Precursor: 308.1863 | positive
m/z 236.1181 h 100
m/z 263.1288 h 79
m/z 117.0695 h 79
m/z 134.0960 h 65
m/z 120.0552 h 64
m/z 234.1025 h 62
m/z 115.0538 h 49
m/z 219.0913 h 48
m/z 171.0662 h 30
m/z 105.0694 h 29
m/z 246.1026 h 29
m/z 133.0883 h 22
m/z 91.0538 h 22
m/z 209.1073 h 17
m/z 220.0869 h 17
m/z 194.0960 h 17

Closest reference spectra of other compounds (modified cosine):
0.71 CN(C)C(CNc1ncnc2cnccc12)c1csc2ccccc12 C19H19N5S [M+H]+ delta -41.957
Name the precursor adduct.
[M+H]+
So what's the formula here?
C18H21N5
Annotated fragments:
263.1288 C16H15N4+, 246.1026 C16H12N3+, 234.1025 C15H12N3+, 171.0662 C9H7N4+, 134.0960 C9H12N+, 117.0695 C9H9+, 115.0538 C9H7+, 105.0694 C8H9+
Loss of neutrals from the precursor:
C2H7N (dimethylamine or ethylamine) to 263.1288
Which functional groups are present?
tertiary amine; benzene ring; pyridine; pyrimidine
Annotation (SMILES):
N(C)(C)C(CNc1ncnc2ncccc12)c1ccc(C)cc1
Instrument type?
Orbitrap ID-X
Collision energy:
NCE 60
